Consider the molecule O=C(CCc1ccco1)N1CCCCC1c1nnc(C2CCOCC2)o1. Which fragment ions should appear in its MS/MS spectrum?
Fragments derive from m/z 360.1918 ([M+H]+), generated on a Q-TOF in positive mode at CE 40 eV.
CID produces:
**intense, over 30%** 84.081
**moderate, 5 to 30%** 81.034,155.082
**faint, up to 5%** 109.076
Ion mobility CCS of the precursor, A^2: 274.5
